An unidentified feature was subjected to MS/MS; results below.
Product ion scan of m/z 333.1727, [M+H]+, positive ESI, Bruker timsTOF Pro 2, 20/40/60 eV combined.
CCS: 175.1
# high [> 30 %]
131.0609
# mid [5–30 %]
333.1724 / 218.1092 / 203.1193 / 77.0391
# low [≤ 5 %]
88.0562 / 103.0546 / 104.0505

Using [M+H]+, the arithmetic 333.1727 - 1.0073 gives 332.1654 Da for M.
Of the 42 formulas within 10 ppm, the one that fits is C17H21FN4O2 (+1.7 ppm, RDBE 9).
Main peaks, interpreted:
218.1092 C12H13FN3+, loss of C5H9NO2
203.1193 C9H16FN2O2+, loss of C8H6N2
131.0609 C8H7N2+, loss of C9H15FN2O2
104.0505 C4H7FNO+, loss of C13H15N3O
88.0562 C4H7FN+, loss of C13H15N3O2
77.0391 C6H5+, loss of C11H17FN4O2; phenyl
Bond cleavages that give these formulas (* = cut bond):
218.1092 *C1CC(F)CN1Cc1ccc2cn[nH]c2c1
203.1193 *N1CC(F)CC1C(=O)N1CCOCC1
131.0609 *Cc1ccc2cn[nH]c2c1
88.0562 *C1CC(F)CN1*
Correct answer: O=C(C1CC(F)CN1Cc1ccc2cn[nH]c2c1)N1CCOCC1 with formula C17H21FN4O2
